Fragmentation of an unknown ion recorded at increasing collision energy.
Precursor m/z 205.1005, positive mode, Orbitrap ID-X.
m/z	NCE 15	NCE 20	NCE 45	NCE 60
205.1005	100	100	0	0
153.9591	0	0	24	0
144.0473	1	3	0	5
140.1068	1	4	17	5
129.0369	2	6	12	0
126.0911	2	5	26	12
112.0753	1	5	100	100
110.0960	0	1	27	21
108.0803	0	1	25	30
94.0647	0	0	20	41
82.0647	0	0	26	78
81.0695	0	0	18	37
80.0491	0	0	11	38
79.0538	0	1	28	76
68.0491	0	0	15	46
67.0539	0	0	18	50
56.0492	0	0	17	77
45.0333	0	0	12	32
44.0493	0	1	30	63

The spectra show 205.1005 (C8H17N2O2S+) as the strongest signal at low energy, with 112.0753 (C6H10NO+) taking its place at high energy.
Adduct	[M+H]+
Fragments	140.1068 C8H14NO+; 129.0369 C6H9OS+; 126.0911 C7H12NO+; 112.0753 C6H10NO+; 110.0960 C7H12N+; 108.0803 C7H10N+; 94.0647 C6H8N+; 82.0647 C5H8N+
Formula	C8H16N2O2S
Smiles	N=S1(=O)CCC2(CC1)CNCCO2
